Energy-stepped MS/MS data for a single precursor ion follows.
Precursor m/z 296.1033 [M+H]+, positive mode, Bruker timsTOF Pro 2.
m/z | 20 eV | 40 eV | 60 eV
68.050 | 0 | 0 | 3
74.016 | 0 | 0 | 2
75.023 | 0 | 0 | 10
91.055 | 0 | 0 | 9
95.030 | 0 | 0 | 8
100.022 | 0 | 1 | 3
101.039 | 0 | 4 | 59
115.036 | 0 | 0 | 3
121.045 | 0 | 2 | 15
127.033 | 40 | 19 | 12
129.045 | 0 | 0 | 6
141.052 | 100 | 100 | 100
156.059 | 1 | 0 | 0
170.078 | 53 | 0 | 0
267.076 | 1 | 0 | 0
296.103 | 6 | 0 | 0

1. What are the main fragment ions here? 170.078 C9H10F2N+; 141.052 C8H7F2+; 127.033 C5H7N2S+; 121.045 C8H6F+; 101.039 C8H5+
2. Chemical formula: C14H15F2N3S
3. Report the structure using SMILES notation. Cc1cc(F)c(CNCc2nnc(C3CC3)s2)c(F)c1
